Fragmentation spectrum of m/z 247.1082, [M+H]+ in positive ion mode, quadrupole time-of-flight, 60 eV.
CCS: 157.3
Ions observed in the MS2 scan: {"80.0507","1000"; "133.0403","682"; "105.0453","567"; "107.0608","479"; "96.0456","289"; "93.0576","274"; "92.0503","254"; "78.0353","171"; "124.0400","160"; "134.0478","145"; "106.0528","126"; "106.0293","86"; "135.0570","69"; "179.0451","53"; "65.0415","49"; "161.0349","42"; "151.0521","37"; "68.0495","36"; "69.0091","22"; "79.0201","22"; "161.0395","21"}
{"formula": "C13H14N2O3", "groups": "carboxylic acid; benzene ring; imidazole", "smiles": "O=C(O)c1ccc2c(c1)[nH]c(=O)n2C1CCCC1"}
